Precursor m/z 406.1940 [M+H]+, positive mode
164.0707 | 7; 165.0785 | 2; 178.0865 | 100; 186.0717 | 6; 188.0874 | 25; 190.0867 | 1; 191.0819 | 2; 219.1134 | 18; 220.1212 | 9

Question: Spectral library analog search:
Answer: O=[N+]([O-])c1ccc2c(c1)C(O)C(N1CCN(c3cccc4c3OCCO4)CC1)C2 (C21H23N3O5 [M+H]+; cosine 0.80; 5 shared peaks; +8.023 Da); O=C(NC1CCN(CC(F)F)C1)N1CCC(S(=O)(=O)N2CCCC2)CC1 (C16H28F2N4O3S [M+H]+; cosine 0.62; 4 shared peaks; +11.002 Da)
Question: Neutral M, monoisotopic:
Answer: 405.1853
Question: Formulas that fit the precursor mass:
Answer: C13H27ClF3N7O2 (+0.1 ppm), C18H29ClF5NO (+2.3 ppm), C24H24FN3O2 (+3.6 ppm), C20H30ClF2NO3 (-3.7 ppm), C17H32N3O4PS (+4.0 ppm); 50 CHNOPSFCl formulas within 5 ppm
Question: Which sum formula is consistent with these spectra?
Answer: C24H24FN3O2
Question: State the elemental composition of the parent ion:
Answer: C24H25FN3O2+
Question: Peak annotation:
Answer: 220.1212 C12H16N2O2+; 219.1134 C12H15N2O2+; 188.0874 C12H11FN+; 186.0717 C12H9FN+; 178.0865 C10H12NO2+; 164.0707 C9H10NO2+
Question: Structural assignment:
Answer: Fc1ccc(-c2cncc(CN3CCN(c4cccc5c4OCCO5)CC3)c2)cc1
Question: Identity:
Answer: Adoprazine
Question: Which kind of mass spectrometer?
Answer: Orbitrap ID-X
Question: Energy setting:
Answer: 45% (normalized)
